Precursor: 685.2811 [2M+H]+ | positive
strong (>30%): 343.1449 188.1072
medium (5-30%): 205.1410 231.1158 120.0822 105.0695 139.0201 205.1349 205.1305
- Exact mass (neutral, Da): 342.1380
- Suggest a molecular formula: C19H19FN2O3
- Any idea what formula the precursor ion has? C38H39F2N4O6+
- Unsaturation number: 11
- What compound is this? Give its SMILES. O=C(NCc1ccccc1CN1CCCC1=O)c1c(O)cccc1F
- MS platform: Bruker timsTOF Pro 2
- Which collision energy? 40 eV
- Collision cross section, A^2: 242.5
